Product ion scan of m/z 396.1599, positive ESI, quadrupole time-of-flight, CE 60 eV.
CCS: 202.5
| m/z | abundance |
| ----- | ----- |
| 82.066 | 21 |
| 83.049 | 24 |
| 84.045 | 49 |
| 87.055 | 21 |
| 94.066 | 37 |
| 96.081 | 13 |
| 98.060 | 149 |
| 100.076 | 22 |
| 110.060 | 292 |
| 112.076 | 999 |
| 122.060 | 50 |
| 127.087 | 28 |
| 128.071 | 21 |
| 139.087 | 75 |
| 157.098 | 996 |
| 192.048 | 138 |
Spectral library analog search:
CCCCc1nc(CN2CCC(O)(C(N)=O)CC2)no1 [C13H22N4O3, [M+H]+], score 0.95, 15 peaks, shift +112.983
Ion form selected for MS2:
[M+H]+
Monoisotopic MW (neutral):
395.1515
Identify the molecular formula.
C18H25N3O5S
Neutral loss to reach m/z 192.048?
C8H16N2O4
Assigned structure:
COC(=O)c1c(NC(=O)CN2CCC(O)(C(N)=O)CC2)sc2c1CCCC2
